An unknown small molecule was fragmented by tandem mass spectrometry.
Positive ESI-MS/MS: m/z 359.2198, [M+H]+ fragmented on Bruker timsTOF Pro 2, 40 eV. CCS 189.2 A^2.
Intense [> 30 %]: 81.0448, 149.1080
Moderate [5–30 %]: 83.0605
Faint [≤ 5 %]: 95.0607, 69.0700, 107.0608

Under [M+H]+, neutral M equals 359.2198 - 1.0073 = 358.2125 Da.
Elemental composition C18H26N6O2 (+2.2 ppm, RDBE 9), picked from 40 formulas within 10 ppm.
How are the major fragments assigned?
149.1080 C9H13N2+, loss of C9H14N4O2
83.0605 C4H7N2+, loss of C14H20N4O2
81.0448 C4H5N2+, loss of C14H22N4O2
The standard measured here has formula C18H26N6O2 and structure CC(=O)NC1(c2nc(C)no2)CCN(Cc2ccn(C3CCCC3)n2)C1.
